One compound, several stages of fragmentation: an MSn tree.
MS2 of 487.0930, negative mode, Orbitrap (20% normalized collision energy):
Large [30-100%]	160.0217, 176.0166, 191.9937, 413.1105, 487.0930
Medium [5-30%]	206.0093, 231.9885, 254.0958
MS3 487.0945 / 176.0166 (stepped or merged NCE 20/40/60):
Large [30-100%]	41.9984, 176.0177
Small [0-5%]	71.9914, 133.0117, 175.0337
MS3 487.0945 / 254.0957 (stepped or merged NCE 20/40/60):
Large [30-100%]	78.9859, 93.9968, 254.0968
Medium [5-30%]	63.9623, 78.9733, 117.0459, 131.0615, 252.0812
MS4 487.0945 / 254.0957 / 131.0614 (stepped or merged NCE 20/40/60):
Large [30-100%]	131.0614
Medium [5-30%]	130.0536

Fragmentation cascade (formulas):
C22H23N4O3S3-, minus C11H7NOS2 gives C11H16N3O2S-, minus C3H9NO2S gives C8H7N2-
What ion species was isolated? [M-H]-. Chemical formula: C22H24N4O3S3. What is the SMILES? CS(=O)(=O)N1CCN(c2ccccc2NC(=O)CSc2nc(-c3ccccc3)cs2)CC1. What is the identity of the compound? N-{2-[4-(methylsulfonyl)-1-piperazinyl]phenyl}-2-[(4-phenyl-1,3-thiazol-2-yl)sulfanyl]acetamide.
